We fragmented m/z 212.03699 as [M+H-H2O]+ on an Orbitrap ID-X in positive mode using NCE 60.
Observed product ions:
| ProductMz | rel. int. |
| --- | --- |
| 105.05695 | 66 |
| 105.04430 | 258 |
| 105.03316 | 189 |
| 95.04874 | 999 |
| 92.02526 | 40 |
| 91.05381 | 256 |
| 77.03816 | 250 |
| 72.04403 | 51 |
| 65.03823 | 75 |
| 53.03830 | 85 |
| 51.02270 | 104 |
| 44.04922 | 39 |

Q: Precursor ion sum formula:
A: C9H10NO3S+
Q: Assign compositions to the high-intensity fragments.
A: 105.03316 C7H5O+; 95.04874 C6H7O+; 77.03816 C6H5+
Q: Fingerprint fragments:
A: 105.03316 = benzoyl, 77.03816 = phenyl
Q: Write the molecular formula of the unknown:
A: C9H11NO4S
Q: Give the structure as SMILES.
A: CN(C)S(=O)(=O)c1ccccc1C(=O)O
